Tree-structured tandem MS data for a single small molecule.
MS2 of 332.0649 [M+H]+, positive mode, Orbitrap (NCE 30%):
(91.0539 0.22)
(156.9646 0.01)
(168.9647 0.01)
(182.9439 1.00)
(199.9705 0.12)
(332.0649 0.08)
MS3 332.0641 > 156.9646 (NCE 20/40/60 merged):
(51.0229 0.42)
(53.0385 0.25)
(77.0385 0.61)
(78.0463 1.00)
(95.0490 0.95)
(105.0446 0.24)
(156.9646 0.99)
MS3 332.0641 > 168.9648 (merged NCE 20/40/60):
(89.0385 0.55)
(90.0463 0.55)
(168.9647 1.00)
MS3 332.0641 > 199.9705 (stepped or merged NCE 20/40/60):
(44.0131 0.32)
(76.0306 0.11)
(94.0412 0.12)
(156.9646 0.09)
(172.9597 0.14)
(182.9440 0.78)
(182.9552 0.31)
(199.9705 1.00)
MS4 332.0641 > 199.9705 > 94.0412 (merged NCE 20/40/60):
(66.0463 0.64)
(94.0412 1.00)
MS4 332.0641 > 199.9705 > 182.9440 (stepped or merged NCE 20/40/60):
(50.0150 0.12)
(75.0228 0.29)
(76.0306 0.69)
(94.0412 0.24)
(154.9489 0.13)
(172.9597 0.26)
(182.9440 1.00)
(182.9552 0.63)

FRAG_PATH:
C17H19BrNO+ -(C11H13NO)-> C6H6Br+
C17H19BrNO+ -(C10H12)-> C7H7BrNO+ -(H3N)-> C7H4BrO+
Question: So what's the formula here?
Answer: C17H18BrNO
Question: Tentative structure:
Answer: O=C(NCCCCc1ccccc1)c1cccc(Br)c1
